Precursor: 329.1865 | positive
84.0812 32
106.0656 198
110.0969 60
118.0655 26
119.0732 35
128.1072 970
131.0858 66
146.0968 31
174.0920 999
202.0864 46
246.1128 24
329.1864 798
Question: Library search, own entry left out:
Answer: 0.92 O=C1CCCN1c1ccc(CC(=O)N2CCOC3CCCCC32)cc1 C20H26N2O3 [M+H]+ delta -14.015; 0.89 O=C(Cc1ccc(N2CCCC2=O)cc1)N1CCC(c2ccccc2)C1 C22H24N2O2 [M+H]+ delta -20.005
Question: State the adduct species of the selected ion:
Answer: [M+H]+
Question: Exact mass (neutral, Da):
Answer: 328.1787
Question: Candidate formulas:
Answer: C19H24N2O3 (+1.6 ppm), C19H24F4 (-6.7 ppm), C15H30ClFO4 (-7.4 ppm); 37 CHNOPSFCl formulas within 10 ppm
Question: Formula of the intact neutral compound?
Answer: C19H24N2O3
Question: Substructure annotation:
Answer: amide, lactam, benzene ring, morpholine
Question: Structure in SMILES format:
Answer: O=C1CCCN1c1ccc(CC(=O)N2CCOC3CCCC32)cc1
Question: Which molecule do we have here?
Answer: 1-[4-(2-{octahydrocyclopenta[b][1,4]oxazin-4-yl}-2-oxoethyl)phenyl]pyrrolidin-2-one
Question: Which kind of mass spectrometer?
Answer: Bruker timsTOF Pro 2
Question: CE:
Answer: 20/40/60 eV combined
Question: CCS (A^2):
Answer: 186.7
